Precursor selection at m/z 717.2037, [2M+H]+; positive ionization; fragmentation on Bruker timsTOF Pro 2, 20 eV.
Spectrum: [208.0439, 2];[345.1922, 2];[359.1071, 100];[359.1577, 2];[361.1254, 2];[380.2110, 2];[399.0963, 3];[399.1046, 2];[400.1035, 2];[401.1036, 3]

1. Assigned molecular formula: C18H18N2O4S
2. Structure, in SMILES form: CN1C(=O)CC(C(=O)NCc2cccc(C(=O)O)c2)C1c1cccs1
